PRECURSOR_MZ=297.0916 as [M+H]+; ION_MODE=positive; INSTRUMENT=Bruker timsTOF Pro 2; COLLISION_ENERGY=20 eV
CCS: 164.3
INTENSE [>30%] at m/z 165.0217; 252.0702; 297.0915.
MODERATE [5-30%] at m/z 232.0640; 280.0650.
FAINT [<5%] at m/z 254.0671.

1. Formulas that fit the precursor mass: C13H14ClFN4O (+1.0 ppm), C11H10F2N6O2 (+3.4 ppm), C11H13FN6OS (-4.2 ppm), C13H16F4OS (-5.0 ppm), C10H17F5O2S (-8.8 ppm); 47 CHNOPSFCl formulas within 10 ppm
2. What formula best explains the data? C13H14ClFN4O
3. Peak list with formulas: 280.0650 C13H12ClFN3O+, 252.0702 C12H12ClFN3+, 232.0640 C12H11ClN3+, 165.0217 C8H6ClN2+
4. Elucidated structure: NC(=O)C1CC(F)CN1Cc1cn2cc(Cl)ccc2n1
